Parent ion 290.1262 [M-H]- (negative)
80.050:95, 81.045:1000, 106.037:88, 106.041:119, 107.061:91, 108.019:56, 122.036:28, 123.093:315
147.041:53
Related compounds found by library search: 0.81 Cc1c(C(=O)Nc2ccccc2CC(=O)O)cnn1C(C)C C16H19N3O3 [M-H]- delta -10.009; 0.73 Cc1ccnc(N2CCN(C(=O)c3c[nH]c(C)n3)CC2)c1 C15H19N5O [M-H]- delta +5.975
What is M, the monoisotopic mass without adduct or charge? 291.1331
What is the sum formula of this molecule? C13H17N5O3
Formula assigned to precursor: C13H16N5O3-
Give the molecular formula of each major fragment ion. 123.093 C7H11N2-, 108.019 C4H2N3O-, 107.061 C6H7N2-, 106.041 C5H4N3-, 81.045 C4H5N2-
What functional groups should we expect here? carboxylic acid; amide; pyrazole
Predicted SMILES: Cc1c(C(=O)Nc2ccn(CC(=O)O)n2)cnn1C(C)C
MS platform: Bruker timsTOF Pro 2
Collision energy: 60 eV
CCS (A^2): 234.9
